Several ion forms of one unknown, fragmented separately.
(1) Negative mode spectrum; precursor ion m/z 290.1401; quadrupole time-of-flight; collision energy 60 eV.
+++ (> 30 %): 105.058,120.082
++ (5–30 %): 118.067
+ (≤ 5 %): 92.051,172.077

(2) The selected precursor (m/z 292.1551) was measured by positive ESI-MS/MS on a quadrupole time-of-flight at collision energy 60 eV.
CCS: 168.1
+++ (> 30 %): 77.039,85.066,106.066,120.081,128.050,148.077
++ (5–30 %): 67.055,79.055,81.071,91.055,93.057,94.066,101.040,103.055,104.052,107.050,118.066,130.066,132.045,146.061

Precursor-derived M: 291.1474 from 290.1401 as [M-H]-, 291.1478 from 292.1551 as [M+H]+.
{"formula": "C16H21NO4", "fragments": "from the [M+H]+ precursor, 128.050 C9H6N+, 120.081 C8H10N+, 106.066 C7H8N+, 85.066 C5H9O+, 77.039 C6H5+", "smiles": "O=C(O)CCc1cccc(NC(=O)CC2CCCCO2)c1"}
